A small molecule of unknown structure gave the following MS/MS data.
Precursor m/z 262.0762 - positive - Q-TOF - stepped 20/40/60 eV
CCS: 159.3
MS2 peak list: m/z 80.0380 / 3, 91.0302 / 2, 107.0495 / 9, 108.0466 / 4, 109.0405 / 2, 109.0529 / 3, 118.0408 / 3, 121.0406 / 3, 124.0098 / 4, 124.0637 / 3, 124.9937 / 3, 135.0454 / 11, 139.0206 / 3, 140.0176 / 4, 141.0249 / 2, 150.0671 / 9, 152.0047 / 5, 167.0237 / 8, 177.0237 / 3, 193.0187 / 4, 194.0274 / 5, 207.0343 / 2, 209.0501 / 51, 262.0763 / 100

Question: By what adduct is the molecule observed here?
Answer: [M+H]+
Question: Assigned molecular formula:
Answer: C11H11N5OS
Question: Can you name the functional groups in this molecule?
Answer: methoxy, nitrile, thioether, pyridine
Question: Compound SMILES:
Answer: COc1ccc(-n2cnnc2SCCC#N)cn1
